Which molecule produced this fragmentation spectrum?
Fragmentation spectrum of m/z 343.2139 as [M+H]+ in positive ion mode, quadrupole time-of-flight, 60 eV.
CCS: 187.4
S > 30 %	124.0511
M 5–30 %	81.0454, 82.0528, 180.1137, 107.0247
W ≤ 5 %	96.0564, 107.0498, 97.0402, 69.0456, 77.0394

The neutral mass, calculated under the [M+H]+ assumption, is 343.2139 - 1.0073 = 342.2066 Da.
Against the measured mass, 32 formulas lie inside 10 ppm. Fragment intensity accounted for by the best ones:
C16H27FN4O3 -0.3 ppm, 100%
C12H26N10S +1.1 ppm, 100%
C17H31N2O3P -1.8 ppm, 100%
C19H26N4O2 +3.1 ppm, 100%
C14H27ClN8 +5.6 ppm, 100%
C19H26N4O2 and C12H26N10S tie on the fragments. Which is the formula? C19H26N4O2 (+3.1 ppm, RDBE 9).
Candidate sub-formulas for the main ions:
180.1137 C9H14N3O+, loss of C10H13NO
124.0511 C5H6N3O+, loss of C14H21NO
107.0498 C7H7O+, loss of C12H20N4O
107.0247 C5H3N2O+, loss of C14H24N2O
96.0564 C4H6N3+, loss of C15H21NO2
82.0528 C4H6N2+, loss of C15H21N2O2
81.0454 C4H5N2+, loss of C15H22N2O2
Portions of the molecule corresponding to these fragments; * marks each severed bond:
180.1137 *C(=O)Nc1cnn(CCCC)c1C
124.0511 *C(=O)Nc1cnn(*)c1C
96.0564 *Nc1cnn(*)c1C
82.0528 *c1cnn(*)c1C
Compound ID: N-(1-butyl-5-methyl-1H-pyrazol-4-yl)-3-methyl-2,3,4,5-tetrahydro-1,4-benzoxazepine-4-carboxamide; molecular formula C19H26N4O2; SMILES CCCCn1ncc(NC(=O)N2Cc3ccccc3OCC2C)c1C
